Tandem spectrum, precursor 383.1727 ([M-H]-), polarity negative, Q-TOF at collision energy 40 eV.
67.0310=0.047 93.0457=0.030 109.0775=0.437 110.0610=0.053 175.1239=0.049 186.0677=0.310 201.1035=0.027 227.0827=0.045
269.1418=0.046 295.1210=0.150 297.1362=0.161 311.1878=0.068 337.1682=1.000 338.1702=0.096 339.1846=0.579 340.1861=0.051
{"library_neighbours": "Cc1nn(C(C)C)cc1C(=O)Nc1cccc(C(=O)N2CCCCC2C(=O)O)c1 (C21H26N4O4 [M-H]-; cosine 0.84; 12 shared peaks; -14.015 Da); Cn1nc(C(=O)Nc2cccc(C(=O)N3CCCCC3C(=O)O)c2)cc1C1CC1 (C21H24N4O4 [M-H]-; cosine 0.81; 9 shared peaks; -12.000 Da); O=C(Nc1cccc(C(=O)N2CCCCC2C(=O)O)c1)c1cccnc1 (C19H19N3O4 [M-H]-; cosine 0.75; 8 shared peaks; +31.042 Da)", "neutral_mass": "384.1798", "candidate_formulas": "C20H24N4O4 (+0.6 ppm), C17H25FN4O5 (-2.4 ppm), C18H29N2O5P (-3.7 ppm); 83 CHNOPSFCl formulas within 10 ppm", "formula": "C20H24N4O4", "precursor_ion": "C20H23N4O4-", "groups": "carboxylic acid; amide; benzene ring; piperidine; pyrazole", "smiles": "CC(C)n1ccc(C(=O)Nc2cccc(C(=O)N3CCCCC3C(=O)O)c2)n1", "name": "1-{3-[1-(propan-2-yl)-1H-pyrazole-3-amido]benzoyl}piperidine-2-carboxylic acid"}
